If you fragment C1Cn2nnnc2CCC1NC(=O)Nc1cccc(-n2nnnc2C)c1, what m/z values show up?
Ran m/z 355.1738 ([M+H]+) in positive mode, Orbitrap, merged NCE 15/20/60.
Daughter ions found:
BEGIN PEAKS
[148.087, 100]
[126.102, 36]
[98.071, 24]
[56.049, 21]
[93.057, 17]
[80.049, 13]
[84.081, 11]
[174.066, 10]
[257.140, 7]
[299.162, 7]
[131.060, 7]
END PEAKS
